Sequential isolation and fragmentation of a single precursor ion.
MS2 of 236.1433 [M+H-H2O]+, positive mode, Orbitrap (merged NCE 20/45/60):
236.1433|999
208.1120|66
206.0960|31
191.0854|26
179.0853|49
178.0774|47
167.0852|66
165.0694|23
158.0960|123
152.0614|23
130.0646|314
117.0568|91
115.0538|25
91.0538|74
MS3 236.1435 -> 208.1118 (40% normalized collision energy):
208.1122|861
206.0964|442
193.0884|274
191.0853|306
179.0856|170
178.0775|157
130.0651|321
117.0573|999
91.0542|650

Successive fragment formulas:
C17H18N+ -(C2H4)-> C15H14N+
What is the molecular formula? C17H19NO
Enter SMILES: OC(c1ccccc1)(c1ccccc1)C1CCCN1
